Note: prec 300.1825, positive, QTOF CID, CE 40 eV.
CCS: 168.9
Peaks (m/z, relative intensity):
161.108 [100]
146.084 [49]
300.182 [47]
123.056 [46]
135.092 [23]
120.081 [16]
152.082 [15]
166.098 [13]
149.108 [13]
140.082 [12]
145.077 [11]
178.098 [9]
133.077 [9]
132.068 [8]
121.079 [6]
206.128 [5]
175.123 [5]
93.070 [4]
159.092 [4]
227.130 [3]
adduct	[M+H]+
neutral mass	299.1746
precursor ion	C16H22N5O+
formula	C16H21N5O
groups	methoxy, aniline nitrogen, piperidine, pyrimidine
smiles	COc1nc(C)cc(N2CCCC(c3ccnc(C)n3)C2)n1
